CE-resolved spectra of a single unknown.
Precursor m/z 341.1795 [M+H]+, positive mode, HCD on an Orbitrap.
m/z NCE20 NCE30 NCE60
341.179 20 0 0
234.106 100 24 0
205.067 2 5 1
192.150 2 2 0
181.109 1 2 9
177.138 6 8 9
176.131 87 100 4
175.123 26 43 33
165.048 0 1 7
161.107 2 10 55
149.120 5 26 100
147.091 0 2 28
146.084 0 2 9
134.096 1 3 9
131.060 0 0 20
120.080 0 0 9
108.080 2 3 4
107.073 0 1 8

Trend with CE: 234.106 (C12H16N3S+) dominant early, 149.120 (C10H15N+) dominant late.
Question: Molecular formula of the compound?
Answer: C19H24N4S
Question: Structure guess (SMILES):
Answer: CCN(CC)c1ccc(C=NNC(=S)Nc2cccc(C)c2)cc1
